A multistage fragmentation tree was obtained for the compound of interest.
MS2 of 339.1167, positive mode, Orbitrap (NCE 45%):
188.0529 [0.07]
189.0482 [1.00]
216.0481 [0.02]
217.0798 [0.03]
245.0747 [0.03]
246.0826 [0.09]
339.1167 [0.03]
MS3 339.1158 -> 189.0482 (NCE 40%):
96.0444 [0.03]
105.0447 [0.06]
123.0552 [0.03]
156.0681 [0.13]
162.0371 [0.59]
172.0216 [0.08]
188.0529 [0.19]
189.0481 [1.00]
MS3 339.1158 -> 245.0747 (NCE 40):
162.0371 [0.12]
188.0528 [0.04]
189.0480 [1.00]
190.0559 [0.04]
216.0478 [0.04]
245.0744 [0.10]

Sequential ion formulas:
C19H19N2O2S+ -(C9H10O2)-> C10H9N2S+
C19H19N2O2S+ -(C6H6O)-> C13H13N2OS+
Adduct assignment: [M+H]+
Write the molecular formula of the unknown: C19H18N2O2S
SMILES: CC(Oc1ccccc1)C(=O)NCc1ccnc(-c2ccsc2)c1
